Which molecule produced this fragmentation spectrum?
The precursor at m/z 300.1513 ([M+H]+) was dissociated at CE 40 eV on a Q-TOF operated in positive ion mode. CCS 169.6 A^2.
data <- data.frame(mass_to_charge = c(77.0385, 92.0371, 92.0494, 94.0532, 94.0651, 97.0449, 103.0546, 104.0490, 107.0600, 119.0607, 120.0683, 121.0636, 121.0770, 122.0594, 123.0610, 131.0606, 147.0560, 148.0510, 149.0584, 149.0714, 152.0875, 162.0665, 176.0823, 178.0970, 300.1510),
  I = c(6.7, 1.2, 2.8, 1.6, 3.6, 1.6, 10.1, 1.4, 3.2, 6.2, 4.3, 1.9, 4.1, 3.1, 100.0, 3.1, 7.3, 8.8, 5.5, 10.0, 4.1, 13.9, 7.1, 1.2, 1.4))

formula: C17H18FN3O
smiles: Cc1cc(F)ccc1CN(C)C(=O)c1cncnc1C1CC1
